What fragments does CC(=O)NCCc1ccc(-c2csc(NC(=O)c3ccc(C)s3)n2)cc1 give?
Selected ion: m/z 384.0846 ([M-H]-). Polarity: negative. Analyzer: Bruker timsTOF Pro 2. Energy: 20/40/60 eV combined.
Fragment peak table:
mz,intensity,formula
384.0860,100,C19H18N3O2S2-
312.0391,3,C16H12N2OS2-
259.0768,4,
218.0643,16,
215.0284,8,C11H7N2OS-
187.0331,4,C10H7N2S-
165.0130,44,
146.0205,8,
97.0124,28,C5H5S-
Collision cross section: 206.6
